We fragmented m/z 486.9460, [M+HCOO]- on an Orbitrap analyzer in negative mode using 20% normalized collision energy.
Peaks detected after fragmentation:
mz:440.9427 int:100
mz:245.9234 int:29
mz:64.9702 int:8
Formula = C16H15BrN2O2S3
Fragments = 440.9427 C16H14BrN2O2S3-; 245.9234 C7H5BrNO2S-; 64.9702 HO2S-
Rdbe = 10
Groups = sulfonamide, benzene ring, thiophene, thiazole, aryl bromide
Smiles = Cc1nc(-c2cc(S(=O)(=O)NCc3ccc(Br)cc3)c(C)s2)cs1
